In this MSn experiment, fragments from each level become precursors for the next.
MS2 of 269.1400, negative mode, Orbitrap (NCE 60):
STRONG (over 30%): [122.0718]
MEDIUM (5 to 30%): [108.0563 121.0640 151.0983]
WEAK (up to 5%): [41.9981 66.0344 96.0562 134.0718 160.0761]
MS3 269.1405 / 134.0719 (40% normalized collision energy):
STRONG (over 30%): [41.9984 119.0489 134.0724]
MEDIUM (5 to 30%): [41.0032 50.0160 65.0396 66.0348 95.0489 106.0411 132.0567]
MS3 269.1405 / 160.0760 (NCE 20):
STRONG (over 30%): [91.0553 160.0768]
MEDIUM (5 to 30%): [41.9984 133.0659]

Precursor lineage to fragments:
C15H17N4O-, minus C8H9NO gives C7H8N3-
C15H17N4O-, minus C5H7N3 gives C10H10NO-
Precursor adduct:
[M-H]-
Identify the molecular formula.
C15H18N4O
Please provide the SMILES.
Cc1nc(C2CCN(C(=O)c3ccccc3C)C2)n[nH]1
Name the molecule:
5-methyl-3-[1-(2-methylbenzoyl)pyrrolidin-3-yl]-1H-1,2,4-triazole
